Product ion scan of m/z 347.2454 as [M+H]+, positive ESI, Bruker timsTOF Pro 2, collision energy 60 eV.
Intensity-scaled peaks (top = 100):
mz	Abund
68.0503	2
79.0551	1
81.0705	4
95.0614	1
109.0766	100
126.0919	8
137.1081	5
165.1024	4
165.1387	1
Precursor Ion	C19H31N4O2+
Fragments	165.1024 C9H13N2O+, 137.1081 C8H13N2+, 126.0919 C7H12NO+, 109.0766 C6H9N2+, 81.0705 C6H9+
Formula	C19H30N4O2
Groups	amide, pyrazole
Smiles	Cc1n[nH]c(C)c1CC(C)C(=O)NC1CCCC(C(=O)NC2CC2)C1
